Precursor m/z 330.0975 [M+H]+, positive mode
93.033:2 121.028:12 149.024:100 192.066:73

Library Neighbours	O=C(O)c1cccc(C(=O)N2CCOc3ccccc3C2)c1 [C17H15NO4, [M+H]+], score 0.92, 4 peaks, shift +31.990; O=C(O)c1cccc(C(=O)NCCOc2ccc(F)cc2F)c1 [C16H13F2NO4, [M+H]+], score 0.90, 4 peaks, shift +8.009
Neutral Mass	329.0899
Formula	C17H15NO6
Precursor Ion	C17H16NO6+
Rdbe	11
Smiles	O=C(O)c1ccc(C(=O)NCCOc2ccc3c(c2)OCO3)cc1
Instrument	Bruker timsTOF Pro 2
Collision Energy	40 eV
Ccs	181.7
